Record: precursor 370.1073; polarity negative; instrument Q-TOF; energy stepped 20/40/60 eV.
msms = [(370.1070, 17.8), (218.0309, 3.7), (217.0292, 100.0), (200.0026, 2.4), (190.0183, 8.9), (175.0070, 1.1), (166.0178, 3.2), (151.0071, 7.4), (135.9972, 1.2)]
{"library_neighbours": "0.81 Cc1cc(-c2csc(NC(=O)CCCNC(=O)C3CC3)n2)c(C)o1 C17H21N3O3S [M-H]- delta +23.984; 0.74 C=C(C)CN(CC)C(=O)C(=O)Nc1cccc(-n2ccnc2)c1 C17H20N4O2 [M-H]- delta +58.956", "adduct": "[M-H]-", "neutral_mass": "371.1149", "formula": "C18H18ClN5O2", "fragments": "190.0183 C9H5ClN3-", "smiles": "CC1(C)OCC2CC21NC(=O)Nc1ccn(-c2ccc(Cl)cc2C#N)n1", "name": "1-[1-(4-chloro-2-cyanophenyl)-1H-pyrazol-3-yl]-3-{2,2-dimethyl-3-oxabicyclo[3.1.0]hexan-1-yl}urea"}
